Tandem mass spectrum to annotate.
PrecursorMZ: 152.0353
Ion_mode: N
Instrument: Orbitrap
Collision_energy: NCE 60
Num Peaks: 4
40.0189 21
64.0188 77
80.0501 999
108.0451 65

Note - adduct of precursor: [M-H]-. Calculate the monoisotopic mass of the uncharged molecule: 153.0426. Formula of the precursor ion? C7H6NO3-. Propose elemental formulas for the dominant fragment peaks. 108.0451 C6H6NO-, 80.0501 C5H6N-, 64.0188 C4H2N-. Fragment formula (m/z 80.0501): C5H6N-. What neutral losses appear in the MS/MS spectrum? CO2 (carbon dioxide) to 108.0451. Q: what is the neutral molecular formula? C7H7NO3. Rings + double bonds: 5. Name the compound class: Organoheterocyclic compounds / Pyridines and derivatives. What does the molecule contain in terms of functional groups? carboxylic acid, pyridine. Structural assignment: c1(C)cc(C(=O)O)cc(=O)[nH]1. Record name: 2-Hydroxy-6-methylisonicotinic acid.
